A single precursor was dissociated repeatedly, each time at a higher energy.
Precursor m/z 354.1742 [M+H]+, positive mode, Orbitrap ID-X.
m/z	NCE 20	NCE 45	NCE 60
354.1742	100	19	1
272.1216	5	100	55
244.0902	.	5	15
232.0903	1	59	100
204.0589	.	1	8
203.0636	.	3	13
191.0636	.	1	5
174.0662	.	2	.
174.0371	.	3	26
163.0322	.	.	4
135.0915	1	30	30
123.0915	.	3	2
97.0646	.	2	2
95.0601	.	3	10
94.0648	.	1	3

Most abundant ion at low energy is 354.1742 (C19H24N5S+); at high energy it is 232.0903 (C12H14N3S+).
1. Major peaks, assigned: 272.1216 C15H18N3S+, 244.0902 C13H14N3S+, 232.0903 C12H14N3S+, 203.0636 C11H11N2S+, 174.0371 C10H8NS+, 135.0915 C8H11N2+, 95.0601 C5H7N2+
2. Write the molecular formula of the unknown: C19H23N5S
3. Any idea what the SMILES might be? Cc1cnn(CC2CN(c3nc(C)nc4sc5c(c34)CCCC5)C2)c1
